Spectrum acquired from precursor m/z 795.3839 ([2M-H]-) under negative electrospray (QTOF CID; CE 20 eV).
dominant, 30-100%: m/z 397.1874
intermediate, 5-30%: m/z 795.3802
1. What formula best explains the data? C21H26N4O4
